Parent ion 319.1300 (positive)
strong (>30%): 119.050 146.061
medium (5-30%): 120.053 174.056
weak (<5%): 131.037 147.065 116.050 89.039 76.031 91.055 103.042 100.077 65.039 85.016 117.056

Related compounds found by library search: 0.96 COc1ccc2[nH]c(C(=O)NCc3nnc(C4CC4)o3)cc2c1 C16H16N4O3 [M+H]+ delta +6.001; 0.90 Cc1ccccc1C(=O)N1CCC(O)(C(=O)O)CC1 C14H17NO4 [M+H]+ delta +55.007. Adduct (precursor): [M+H]+. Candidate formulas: C16H18N2O5 (+3.6 ppm), C14H15FN6O2 (-4.2 ppm), C9H15FN8O4 (+8.5 ppm), C13H20ClFN4O2 (-9.9 ppm); 56 CHNOPSFCl formulas within 10 ppm. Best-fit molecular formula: C16H18N2O5. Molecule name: 3-methoxy-1-(5-methoxy-1H-indole-2-carbonyl)pyrrolidine-3-carboxylic acid. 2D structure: N1(C(=O)c2cc3cc(OC)ccc3[nH]2)CCC(OC)(C(=O)O)C1. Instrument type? Bruker timsTOF Pro 2. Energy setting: 60 eV. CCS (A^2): 176.0.
